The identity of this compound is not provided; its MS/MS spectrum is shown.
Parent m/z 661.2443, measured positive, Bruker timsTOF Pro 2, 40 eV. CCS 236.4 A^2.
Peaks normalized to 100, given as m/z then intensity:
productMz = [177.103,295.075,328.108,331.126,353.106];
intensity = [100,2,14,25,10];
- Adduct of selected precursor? [2M+H]+
- What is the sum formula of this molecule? C18H16F2N2O2
- Structural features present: amide; lactam; benzene ring; aryl fluoride
- Annotation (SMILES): CC1CN(C(=O)Cc2c(F)cccc2F)c2ccccc2C(=O)N1
